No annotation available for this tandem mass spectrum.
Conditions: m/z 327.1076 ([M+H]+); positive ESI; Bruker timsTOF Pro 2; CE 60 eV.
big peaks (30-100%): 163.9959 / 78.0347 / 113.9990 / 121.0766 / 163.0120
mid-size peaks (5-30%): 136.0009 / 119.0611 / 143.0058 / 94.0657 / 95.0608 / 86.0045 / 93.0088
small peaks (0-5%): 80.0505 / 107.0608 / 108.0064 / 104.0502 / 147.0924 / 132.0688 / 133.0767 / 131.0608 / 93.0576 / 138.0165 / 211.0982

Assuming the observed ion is [M+H]+, M is 327.1076 - 1.0073 = 326.1003 Da.
Of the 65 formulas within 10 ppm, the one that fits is C14H13F3N4O2 (+3.9 ppm, RDBE 9).
Formulas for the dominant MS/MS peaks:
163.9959 C5HF3NO2+, loss of C9H13N3
163.0120 C5H2F3N2O+, loss of C9H12N2O
136.0009 C4HF3NO+, loss of C10H13N3O
108.0064 C3HF3N+, loss of C11H13N3O2
107.0608 C6H7N2+, loss of C8H7F3N2O2
95.0608 C5H7N2+, loss of C9H7F3N2O2
93.0088 C4HN2O+, loss of C10H13F3N2O
Which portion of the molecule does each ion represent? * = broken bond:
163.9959 *C(=O)c1ncoc1C(F)(F)F
136.0009 *c1ncoc1C(F)(F)F
95.0608 *N(*)c1ccccn1
Note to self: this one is O=C(c1ncoc1C(F)(F)F)N1CCN(c2ccccn2)CC1, C14H13F3N4O2.
